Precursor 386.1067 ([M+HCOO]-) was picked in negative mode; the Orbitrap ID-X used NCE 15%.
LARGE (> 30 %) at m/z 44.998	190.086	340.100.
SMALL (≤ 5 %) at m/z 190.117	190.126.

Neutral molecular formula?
C19H19NO3S
Deduced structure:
Cc1ccc(C(=O)NCC(O)c2cc(-c3ccco3)cs2)c(C)c1
